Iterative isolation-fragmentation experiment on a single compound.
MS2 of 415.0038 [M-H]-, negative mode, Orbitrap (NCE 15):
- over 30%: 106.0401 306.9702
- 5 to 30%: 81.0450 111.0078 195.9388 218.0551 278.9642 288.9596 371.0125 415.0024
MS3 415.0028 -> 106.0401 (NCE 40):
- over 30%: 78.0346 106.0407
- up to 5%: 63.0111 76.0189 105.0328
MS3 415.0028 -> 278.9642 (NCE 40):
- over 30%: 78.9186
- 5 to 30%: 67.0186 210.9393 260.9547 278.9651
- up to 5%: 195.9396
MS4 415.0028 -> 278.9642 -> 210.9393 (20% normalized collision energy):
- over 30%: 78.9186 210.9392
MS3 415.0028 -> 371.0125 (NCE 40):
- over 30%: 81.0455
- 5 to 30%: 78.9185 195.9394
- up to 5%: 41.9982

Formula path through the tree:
C17H12BrN4O4- -(C12H8BrNO4)-> C5H4N3-
C17H12BrN4O4- -(CO2)-> C16H12BrN4O2-
FORMULA: C17H13BrN4O4
SMILES: Cc1cc(C(=O)NN=Cc2cc(Br)ccc2OC(=O)c2ccco2)n[nH]1
NAME: 4-bromo-2-[(E)-{2-[(3-methyl-1H-pyrazol-5-yl)carbonyl]hydrazinylidene}methyl]phenyl furan-2-carboxylate
